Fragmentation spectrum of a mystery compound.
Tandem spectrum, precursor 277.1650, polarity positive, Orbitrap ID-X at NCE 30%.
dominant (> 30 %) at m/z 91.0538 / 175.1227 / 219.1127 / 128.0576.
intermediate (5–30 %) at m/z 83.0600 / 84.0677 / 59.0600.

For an [M+NH4]+ ion, the uncharged species has mass 277.1650 - 18.0338 = 259.1312 Da.
5 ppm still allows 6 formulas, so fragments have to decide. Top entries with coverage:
C9H18ClN7 -0.2 ppm, 12%
C9H17F4N3O +1.5 ppm, 3%
C7H14FN9O +2.5 ppm, 67%
C14H17N3O2 -3.5 ppm, 100%
C14H17N3O2 explains m/z 219.1127 as C12H15N2O2+, a fragment for which C7H14FN9O has no subformula.
Given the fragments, C14H17N3O2 is the most plausible formula (-3.5 ppm; RDBE 8).
Observed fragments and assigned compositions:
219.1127 C12H15N2O2+, loss of C2H6N2
175.1227 C11H15N2+, loss of C3H6N2O2
128.0576 C5H8N2O2+, loss of C9H13N2
91.0538 C7H7+, loss of C7H14N4O2; benzyl/tropylium
84.0677 C4H8N2+, loss of C10H13N2O2
83.0600 C4H7N2+, loss of C10H14N2O2
59.0600 C2H7N2+, loss of C12H14N2O2
Suggested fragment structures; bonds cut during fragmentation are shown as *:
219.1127 *C1CNCCN1C(=O)OCc1ccccc1
128.0576 *OC(=O)N1CCNCC1*
91.0538 *Cc1ccccc1
84.0677 *C1CNCCN1*
ID: N#CCC1CNCCN1C(=O)OCc1ccccc1  FORMULA: C14H17N3O2
